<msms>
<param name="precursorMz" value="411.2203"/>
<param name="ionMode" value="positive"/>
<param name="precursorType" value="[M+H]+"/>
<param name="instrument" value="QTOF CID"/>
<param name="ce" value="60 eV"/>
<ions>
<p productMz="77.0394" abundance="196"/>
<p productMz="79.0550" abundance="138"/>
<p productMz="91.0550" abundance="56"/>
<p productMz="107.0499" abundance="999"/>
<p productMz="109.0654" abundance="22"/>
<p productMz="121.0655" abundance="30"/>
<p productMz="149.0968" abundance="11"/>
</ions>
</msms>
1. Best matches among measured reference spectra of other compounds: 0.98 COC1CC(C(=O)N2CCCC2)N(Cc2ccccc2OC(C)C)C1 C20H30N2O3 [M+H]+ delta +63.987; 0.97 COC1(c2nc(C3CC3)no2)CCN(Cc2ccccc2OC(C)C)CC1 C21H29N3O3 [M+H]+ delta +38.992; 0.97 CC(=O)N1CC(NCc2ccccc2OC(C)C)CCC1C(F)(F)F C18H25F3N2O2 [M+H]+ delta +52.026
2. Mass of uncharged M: 410.2118
3. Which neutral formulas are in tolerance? C12H30ClF3N8O2 (-0.5 ppm), C23H30N4OS (-2.5 ppm), C23H27FN4O2 (+3.0 ppm), C13H31N8O5P (-6.0 ppm), C11H24F6N10 (+9.9 ppm); 84 CHNOPSFCl formulas within 10 ppm
4. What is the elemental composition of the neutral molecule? C23H27FN4O2
5. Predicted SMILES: CC(C)Oc1ccccc1CN1CCC(Cc2nc(-c3ccc(F)cn3)no2)CC1
6. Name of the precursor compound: 5-fluoro-2-{5-[(1-{[2-(propan-2-yloxy)phenyl]methyl}piperidin-4-yl)methyl]-1,2,4-oxadiazol-3-yl}pyridine
